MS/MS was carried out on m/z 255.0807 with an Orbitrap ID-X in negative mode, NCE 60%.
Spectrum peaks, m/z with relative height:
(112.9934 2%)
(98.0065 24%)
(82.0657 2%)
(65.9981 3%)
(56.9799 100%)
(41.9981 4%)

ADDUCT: [M-H]-
NEUTRAL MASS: 256.0882
FORMULA: C11H16N2O3S
GROUPS: carboxylic acid, amide, thiazole
SMILES: CC(C)CC(NC(=O)c1cnc(C)s1)C(=O)O
